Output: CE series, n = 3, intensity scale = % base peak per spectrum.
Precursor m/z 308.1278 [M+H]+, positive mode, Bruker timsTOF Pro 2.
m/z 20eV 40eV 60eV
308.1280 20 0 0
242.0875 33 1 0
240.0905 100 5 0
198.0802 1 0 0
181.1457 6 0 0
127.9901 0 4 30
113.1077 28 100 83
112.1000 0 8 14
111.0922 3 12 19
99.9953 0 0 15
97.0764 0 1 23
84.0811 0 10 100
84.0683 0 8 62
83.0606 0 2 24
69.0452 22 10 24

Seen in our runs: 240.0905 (C11H15ClN3O+) tops the low-energy scan, 84.0811 (C5H10N+) tops the high-energy scan.
- Annotated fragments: 240.0905 C11H15ClN3O+; 127.9901 C5H3ClNO+; 113.1077 C6H13N2+; 112.1000 C6H12N2+; 111.0922 C6H11N2+; 99.9953 C4H3ClN+; 97.0764 C5H9N2+; 84.0811 C5H10N+
- Formula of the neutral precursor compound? C14H18ClN5O
- Name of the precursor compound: 4-(4-chloro-1H-pyrrole-2-carbonyl)-1-ethyl-2-(1H-imidazol-2-yl)piperazine
- Connectivity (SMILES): CCN1CCN(C(=O)c2cc(Cl)c[nH]2)CC1c1ncc[nH]1
